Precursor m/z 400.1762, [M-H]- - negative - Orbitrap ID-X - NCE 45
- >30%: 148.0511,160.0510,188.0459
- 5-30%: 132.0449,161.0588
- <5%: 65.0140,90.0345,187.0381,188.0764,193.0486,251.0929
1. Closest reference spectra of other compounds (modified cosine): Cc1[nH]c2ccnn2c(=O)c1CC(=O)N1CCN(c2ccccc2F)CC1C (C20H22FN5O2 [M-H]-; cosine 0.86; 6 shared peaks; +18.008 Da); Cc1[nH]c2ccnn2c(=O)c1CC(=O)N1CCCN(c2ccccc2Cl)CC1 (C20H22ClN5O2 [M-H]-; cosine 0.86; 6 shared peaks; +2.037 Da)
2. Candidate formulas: C23H31NOS2 (-3.1 ppm), C15H33ClFN5S2 (-3.8 ppm), C15H24F5N5O2 (-3.8 ppm), C23H23N5O2 (-4.2 ppm), C16H32ClNO8 (+4.6 ppm); 41 CHNOPSFCl formulas within 5 ppm
3. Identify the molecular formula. C23H23N5O2
4. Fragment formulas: 188.0459 C9H6N3O2-, 160.0510 C8H6N3O-, 148.0511 C7H6N3O-
5. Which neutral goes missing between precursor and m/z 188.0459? C14H16N2
6. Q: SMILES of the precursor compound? c1cccc(C(C)N(Cc2ccccc2)C(=O)Cc2c(C)nc3cc[nH]n3c2=O)n1
